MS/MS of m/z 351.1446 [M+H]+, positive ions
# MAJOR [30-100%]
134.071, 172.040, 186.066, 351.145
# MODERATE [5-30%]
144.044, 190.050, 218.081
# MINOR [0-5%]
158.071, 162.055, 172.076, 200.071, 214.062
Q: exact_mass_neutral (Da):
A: 350.1379
Q: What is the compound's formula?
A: C19H18N4O3
Q: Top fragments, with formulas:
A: 186.066 C10H8N3O+; 172.040 C10H6NO2+; 134.071 C7H8N3+
Q: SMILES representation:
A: CCOc1ccccc1NC(=O)C1CC(=O)n2c(nc3ccccc32)N1
Q: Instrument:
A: Orbitrap ID-X
Q: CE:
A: merged NCE 20/30/60
